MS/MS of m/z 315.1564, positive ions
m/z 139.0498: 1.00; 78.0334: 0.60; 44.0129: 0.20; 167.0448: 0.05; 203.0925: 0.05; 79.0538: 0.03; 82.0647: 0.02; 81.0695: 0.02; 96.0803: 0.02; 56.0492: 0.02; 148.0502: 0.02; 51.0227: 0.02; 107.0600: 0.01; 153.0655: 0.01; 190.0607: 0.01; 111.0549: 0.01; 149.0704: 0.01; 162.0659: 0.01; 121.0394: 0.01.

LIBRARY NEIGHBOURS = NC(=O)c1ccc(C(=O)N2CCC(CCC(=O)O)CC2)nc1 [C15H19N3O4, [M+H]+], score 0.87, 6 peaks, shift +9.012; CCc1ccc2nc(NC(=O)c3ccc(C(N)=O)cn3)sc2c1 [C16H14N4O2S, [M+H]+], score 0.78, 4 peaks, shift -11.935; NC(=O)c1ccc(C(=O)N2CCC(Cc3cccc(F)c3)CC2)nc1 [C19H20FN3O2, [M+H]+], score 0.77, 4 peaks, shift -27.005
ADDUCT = [M+H]+
CANDIDATE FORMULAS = C15H18N6O2 (0.0 ppm), C12H27O7P (-1.0 ppm), C15H26N2OS2 (+1.5 ppm), C14H28ClFO2S (+2.8 ppm); 20 CHNOPSFCl formulas within 5 ppm
FORMULA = C15H18N6O2
FRAGMENTS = 79.0538 C6H7+; 78.0334 C5H4N+; 44.0129 CH2NO+
SMILES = C(=O)(c1ccc(C(N)=O)cn1)N1CCCC(Cn2ccnn2)C1
INSTRUMENT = Orbitrap ID-X
COLLISION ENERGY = 60% (normalized)
